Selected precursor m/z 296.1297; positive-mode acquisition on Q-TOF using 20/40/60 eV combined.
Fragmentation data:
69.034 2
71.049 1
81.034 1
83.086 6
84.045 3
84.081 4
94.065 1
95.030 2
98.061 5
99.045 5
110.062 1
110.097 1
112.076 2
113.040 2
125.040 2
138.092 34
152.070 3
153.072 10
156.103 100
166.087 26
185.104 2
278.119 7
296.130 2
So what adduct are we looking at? [M+H]+. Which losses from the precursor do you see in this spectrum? H2O (water) to 278.119. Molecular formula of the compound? C15H18FNO4. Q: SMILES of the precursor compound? CC(C)(Oc1ccc(F)cc1)C(=O)NC1CC(C(=O)O)C1.
